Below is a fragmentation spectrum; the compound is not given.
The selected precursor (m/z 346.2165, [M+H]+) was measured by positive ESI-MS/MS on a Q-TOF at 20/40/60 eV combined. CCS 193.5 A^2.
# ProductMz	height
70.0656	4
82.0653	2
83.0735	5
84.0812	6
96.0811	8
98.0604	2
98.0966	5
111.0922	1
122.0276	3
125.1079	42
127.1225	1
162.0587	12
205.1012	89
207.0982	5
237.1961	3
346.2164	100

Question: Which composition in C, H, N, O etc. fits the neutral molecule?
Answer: C16H31N3O3S
Question: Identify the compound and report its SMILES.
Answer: CN(C1CCN(CCC(=O)NC2CCCCC2)CC1)S(C)(=O)=O
Question: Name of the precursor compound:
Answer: N-cyclohexyl-3-[4-(N-methylmethanesulfonamido)piperidin-1-yl]propanamide
